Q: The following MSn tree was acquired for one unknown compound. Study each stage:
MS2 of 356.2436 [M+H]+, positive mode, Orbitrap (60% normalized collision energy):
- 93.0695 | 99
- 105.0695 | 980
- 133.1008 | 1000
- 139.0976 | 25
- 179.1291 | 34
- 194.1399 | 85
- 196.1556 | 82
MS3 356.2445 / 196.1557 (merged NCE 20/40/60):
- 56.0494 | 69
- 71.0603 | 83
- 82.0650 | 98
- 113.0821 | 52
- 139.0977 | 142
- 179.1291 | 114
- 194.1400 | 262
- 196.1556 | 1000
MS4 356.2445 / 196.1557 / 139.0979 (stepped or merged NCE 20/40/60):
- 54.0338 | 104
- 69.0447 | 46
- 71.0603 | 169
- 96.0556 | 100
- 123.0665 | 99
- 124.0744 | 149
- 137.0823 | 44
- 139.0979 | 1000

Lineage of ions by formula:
C20H30N5O+, minus C11H12O gives C9H18N5+, minus C3H7N gives C6H11N4+
formula	C20H29N5O
smiles	Cc1ccc(C(C)(C)C(=O)N2CCC(c3nc(N(C)C)n[nH]3)CC2)cc1
